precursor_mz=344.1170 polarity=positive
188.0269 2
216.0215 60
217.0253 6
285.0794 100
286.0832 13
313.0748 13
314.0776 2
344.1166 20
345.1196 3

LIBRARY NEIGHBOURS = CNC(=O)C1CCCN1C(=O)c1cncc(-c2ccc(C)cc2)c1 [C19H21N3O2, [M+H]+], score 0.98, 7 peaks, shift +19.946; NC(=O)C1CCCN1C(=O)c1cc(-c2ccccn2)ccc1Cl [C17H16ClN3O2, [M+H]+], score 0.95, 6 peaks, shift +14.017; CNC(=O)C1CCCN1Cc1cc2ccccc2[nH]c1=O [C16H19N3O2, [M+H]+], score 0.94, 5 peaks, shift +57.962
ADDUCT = [M+H]+
FORMULA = C18H18ClN3O2
GROUPS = amide; benzene ring; pyridine; pyrrolidine; aryl chloride
NAME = 1-[5-(4-chlorophenyl)pyridine-3-carbonyl]-N-methylpyrrolidine-2-carboxamide
SMILES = c1ncc(-c2ccc(Cl)cc2)cc1C(=O)N1CCCC1C(=O)NC
INSTRUMENT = Bruker timsTOF Pro 2
COLLISION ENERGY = 20 eV
CCS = 188.0
